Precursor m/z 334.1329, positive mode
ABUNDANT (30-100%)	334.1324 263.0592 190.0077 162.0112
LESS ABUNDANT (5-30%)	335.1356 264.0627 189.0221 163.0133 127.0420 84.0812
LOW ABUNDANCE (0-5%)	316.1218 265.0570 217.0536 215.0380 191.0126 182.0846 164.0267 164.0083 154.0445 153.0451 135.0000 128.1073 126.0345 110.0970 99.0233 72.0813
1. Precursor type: [M+H]+
2. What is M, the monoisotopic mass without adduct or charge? 333.1244
3. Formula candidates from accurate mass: C15H19N5O2S (-1.0 ppm), C17H20ClN3O2 (+3.7 ppm), C15H16FN5O3 (+5.7 ppm), C10H17ClFN9O (+8.3 ppm), C11H25ClFN3O3S (-9.9 ppm); 56 CHNOPSFCl formulas within 10 ppm
4. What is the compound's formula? C17H20ClN3O2
5. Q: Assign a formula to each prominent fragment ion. 263.0592 C13H12ClN2O2+; 190.0077 C10H5ClNO+; 162.0112 C9H5ClN+
6. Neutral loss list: C4H9N (pyrrolidine) to 263.0592
7. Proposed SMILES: O=C(NC(CO)CN1CCCC1)c1ccnc2cc(Cl)ccc12
8. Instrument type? Bruker timsTOF Pro 2
9. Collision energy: 20/40/60 eV combined
